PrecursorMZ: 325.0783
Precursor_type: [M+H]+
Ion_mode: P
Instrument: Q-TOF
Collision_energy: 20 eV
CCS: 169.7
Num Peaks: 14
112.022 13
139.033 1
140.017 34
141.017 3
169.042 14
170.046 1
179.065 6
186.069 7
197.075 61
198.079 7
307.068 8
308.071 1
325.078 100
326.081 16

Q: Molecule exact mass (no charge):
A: 324.0699
Q: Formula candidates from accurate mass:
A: C12H12N4O7 (+1.3 ppm), C15H17ClN2O2S (+3.4 ppm), C13H19ClFO4P (+5.2 ppm), C10H14F6N2OS (-6.4 ppm), C8H20Cl2FN4O2P (+7.8 ppm); 93 CHNOPSFCl formulas within 10 ppm
Q: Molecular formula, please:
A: C15H17ClN2O2S
Q: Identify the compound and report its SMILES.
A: C(C(=O)NCC(C)Oc1ccc(Cl)cc1)c1csc(C)n1
